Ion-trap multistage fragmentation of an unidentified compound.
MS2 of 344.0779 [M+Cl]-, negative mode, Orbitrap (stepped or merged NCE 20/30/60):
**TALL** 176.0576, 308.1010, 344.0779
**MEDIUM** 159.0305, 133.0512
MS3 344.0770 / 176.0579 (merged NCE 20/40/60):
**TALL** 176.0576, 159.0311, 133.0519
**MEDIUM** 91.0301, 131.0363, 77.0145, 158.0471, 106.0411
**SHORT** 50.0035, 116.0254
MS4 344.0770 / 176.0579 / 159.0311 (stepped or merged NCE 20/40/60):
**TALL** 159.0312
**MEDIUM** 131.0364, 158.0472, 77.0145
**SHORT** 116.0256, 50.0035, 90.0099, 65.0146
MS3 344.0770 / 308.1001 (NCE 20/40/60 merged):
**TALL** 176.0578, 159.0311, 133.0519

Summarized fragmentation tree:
C12H15ClN5O5-, minus C5H9ClO4 gives C7H6N5O-, minus H3N gives C7H3N4O-
C12H15ClN5O5-, minus ClH gives C12H14N5O5-
1. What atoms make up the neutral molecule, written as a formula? C12H15N5O5
2. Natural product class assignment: Carbohydrates > Nucleosides > Purine nucleos(t)ides
3. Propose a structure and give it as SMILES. C1(n2cc(C(N)=O)c3c(N)ncnc32)OC(CO)C(O)C1O
4. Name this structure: sangivamycin
